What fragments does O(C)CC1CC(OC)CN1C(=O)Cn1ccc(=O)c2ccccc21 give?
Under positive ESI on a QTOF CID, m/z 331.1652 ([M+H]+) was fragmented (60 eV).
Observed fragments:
# mass|I(rel)
130.0659|100
158.0611|76
80.0505|66
94.0656|64
159.0683|50
96.0814|40
82.0659|34
132.0455|31
86.0607|19
77.0396|15
81.0578|14
71.0504|14
103.0553|14
126.0923|13
158.1186|13
68.0504|13
146.0607|11
97.0650|10
131.0492|10
